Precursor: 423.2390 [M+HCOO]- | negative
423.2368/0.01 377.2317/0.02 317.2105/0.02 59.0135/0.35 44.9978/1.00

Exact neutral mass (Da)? 378.2406. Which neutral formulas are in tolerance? C22H34O5 (+0.5 ppm), C23H38S2 (-1.8 ppm), C13H28F2N10O (-2.0 ppm), C15H31F5N4O (-2.7 ppm); 16 CHNOPSFCl formulas within 5 ppm. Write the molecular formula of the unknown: C22H34O5. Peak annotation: 59.0135 C2H3O2-; 44.9978 CHO2-. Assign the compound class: Terpene lactones. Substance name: vitexilactone. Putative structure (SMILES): CC(=O)OC1CC(C)C(O)(CCC2=CC(=O)OC2)C2(C)CCCC(C)(C)C12. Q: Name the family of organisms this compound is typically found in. Lamiaceae. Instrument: Orbitrap ID-X. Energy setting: 20% (normalized).
